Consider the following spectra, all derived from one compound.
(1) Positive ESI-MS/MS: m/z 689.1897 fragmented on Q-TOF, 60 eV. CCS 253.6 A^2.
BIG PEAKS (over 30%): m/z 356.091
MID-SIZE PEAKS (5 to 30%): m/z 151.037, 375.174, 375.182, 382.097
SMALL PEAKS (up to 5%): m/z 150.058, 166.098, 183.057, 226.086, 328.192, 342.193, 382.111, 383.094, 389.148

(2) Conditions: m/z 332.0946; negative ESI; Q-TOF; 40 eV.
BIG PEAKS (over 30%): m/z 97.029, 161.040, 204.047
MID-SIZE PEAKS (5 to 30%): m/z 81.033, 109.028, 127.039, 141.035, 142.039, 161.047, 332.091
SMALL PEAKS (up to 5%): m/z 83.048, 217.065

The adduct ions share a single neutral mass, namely 333.1002 from 689.1897 as [2M+Na]+; 333.1019 from 332.0946 as [M-H]-.
MolecularFormula: C17H16FNO5. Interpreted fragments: from the [2M+Na]+ precursor, 356.091 C17H16FNNaO5+, 151.037 C6H8NaO3+. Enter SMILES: C1(CC(=O)O)(NC(=O)c2ccc(-c3ccc(F)cc3)o2)CCOC1.
